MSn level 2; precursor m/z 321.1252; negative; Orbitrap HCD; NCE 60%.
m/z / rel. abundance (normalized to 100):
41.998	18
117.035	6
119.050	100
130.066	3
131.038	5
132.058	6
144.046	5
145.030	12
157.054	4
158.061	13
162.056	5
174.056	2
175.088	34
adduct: [M-H]-
precursor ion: C19H17N2O3-
fragments: 175.088 C10H11N2O-, 158.061 C10H8NO-, 145.030 C9H5O2-, 119.050 C8H7O-, 41.998 CNO-
neutral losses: C9H6O2 (a coumaroyl unit) to 175.088
formula: C19H18N2O3
rdbe: 12
class: Organoheterocyclic compounds > Indoles and derivatives
groups: amide, phenol, benzene ring, indole
smiles: O=C(C=Cc1ccc(O)cc1)NCCc1c[nH]c2ccc(O)cc12
name: N-(p-Coumaroyl) Serotonin
main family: Asteraceae
